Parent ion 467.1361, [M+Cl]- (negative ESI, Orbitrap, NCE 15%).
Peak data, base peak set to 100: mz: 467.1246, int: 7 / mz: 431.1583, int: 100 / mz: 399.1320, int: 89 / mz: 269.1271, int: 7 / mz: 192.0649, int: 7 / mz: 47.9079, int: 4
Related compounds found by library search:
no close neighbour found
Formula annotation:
C25H24N2O5
Functional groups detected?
amide, methoxy, benzene ring
So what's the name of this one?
EiM08-08788
Predicted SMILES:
COc1cccc(NC(=O)C(Cc2ccccc2)NC(=O)C2COc3ccccc3O2)c1
